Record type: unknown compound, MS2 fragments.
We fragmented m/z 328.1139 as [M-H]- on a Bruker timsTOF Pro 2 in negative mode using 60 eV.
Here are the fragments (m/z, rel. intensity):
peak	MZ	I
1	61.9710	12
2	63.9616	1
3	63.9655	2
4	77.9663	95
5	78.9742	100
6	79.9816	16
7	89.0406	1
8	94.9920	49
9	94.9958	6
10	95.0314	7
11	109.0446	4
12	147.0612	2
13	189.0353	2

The [M-H]- assignment implies a neutral mass of 328.1139 + 1.0073 = 329.1212 Da.
Mass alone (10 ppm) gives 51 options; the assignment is C14H20FN3O3S, error +0.7 ppm, RDBE 6.
My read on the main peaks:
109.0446 C2H9N2OS-, loss of C12H10FNO2
95.0314 C6H4F-, loss of C8H15N3O3S
94.9920 H3N2O2S-, loss of C14H16FNO
79.9816 H2NO2S-, loss of C14H17FN2O
78.9742 HNO2S-, loss of C14H18FN2O
77.9663 NO2S-, loss of C14H19FN2O
61.9710 NOS-, loss of C14H19FN2O2
Which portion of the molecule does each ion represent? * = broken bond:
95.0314 *c1cccc(F)c1
94.9920 *N(*)S(N)(=O)=O
79.9816 *S(N)(=O)=O
78.9742 *S(N)(=O)=O
Solution: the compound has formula C14H20FN3O3S and SMILES CN(Cc1cccc(F)c1)C(=O)C1CCN(S(N)(=O)=O)CC1.
